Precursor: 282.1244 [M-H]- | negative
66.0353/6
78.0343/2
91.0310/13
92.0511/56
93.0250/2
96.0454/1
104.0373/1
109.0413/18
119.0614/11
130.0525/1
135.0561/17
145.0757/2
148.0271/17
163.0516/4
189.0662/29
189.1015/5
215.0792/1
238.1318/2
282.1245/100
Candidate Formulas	C16H17N3O2 (-1.4 ppm), C9H14FN9O (+4.0 ppm), C13H18FN3O3 (-5.5 ppm), C8H18FN5O5 (+8.8 ppm); 21 CHNOPSFCl formulas within 10 ppm
Formula	C16H17N3O2
Groups	amide; lactam; benzene ring
Smiles	CC1CC(NC(=O)c2ccc[nH]2)C(=O)N1c1ccccc1
Instrument	Bruker timsTOF Pro 2
Collision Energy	stepped 20/40/60 eV
Ccs	173.9
